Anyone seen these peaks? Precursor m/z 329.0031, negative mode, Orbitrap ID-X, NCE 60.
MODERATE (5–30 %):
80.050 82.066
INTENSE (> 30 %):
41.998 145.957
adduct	[M+Cl]-
formula	C11H13Cl2FN2O2
name	(R)-4,6-DICHLORO-N-(2-FLUORO-3-HYDROXY-3-METHYLBUTYL)NICOTINAMIDE
smiles	Clc1cc(Cl)c(C(=O)NCC(F)C(C)(C)O)cn1
